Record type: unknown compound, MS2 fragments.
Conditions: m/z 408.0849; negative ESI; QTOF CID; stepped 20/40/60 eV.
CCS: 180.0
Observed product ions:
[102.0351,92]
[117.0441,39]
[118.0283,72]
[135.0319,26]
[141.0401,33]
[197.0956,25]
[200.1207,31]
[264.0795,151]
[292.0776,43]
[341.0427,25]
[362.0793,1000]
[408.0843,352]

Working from [M+HCOO]-: M = 408.0849 - 44.9982 = 363.0867 Da.
Formula: C14H16F3N3O3S, +0.7 ppm, RDBE 7 (one of 114 candidates at 10 ppm).
Product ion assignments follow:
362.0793 C14H15F3N3O3S-, loss of formic acid from the adduct (CH2O2)
102.0351 C7H4N-, loss of C8H13F3N2O5S
Interpreted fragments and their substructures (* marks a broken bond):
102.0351 *c1ccccc1C#N
We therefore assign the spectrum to c1ccc(C#N)c(S(=O)(=O)N2CCN(CC(O)C(F)(F)F)CC2)c1, a compound of formula C14H16F3N3O3S.
